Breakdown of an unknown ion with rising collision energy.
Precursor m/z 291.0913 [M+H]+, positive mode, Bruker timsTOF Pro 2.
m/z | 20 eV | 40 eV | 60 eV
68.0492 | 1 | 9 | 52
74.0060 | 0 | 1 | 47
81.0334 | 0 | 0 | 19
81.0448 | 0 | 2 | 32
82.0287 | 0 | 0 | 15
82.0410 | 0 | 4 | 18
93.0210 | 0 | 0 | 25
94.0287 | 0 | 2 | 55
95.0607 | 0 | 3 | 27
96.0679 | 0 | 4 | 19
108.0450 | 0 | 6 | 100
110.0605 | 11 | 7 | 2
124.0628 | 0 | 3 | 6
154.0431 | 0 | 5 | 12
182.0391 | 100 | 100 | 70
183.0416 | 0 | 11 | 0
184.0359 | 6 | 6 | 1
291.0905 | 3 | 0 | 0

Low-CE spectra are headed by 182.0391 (C7H8N3OS+); high-CE spectra are headed by 108.0450 (C6H6NO+).
{"fragments": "182.0391 C7H8N3OS+, 154.0431 C6H8N3S+, 110.0605 C6H8NO+, 108.0450 C6H6NO+, 94.0287 C5H4NO+, 82.0410 C3H4N3+, 82.0287 C4H4NO+, 81.0334 C5H5O+", "formula": "C13H14N4O2S", "name": "3-{[(3,5-dimethyl-1,2-oxazol-4-yl)methyl]sulfanyl}-5-(furan-2-yl)-4-methyl-4H-1,2,4-triazole", "smiles": "Cc1noc(C)c1CSc1nnc(-c2ccco2)n1C"}
